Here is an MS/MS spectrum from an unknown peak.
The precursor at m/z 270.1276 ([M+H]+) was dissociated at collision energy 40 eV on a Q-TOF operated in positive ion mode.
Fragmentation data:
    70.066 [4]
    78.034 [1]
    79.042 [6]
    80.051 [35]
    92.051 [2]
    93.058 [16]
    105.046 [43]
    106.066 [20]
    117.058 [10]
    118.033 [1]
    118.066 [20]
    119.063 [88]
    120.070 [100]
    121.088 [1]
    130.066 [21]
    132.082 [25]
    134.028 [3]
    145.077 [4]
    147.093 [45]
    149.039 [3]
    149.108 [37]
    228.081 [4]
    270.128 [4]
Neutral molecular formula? C12H19N3O2S. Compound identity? N-(propan-2-yl)-2-(pyridin-3-yl)pyrrolidine-1-sulfonamide. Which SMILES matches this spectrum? CC(C)NS(=O)(=O)N1CCCC1c1cccnc1.
